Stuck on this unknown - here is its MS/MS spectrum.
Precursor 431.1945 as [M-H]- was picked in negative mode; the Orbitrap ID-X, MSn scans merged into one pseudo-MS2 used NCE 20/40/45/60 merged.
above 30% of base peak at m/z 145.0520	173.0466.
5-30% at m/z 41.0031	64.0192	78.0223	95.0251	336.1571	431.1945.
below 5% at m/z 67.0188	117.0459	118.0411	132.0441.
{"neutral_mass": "432.2022", "precursor_ion": "C22H23N8O2-", "fragments": "173.0466 C8H5N4O-, 145.0520 C7H5N4-, 41.0031 C2HO-", "formula": "C22H24N8O2", "rdbe": "15", "groups": "amide, pyridine, piperazine, furan", "smiles": "O=C(CCc1nnc2ccc(NCc3ccco3)nn12)N1CCN(c2ccccn2)CC1"}
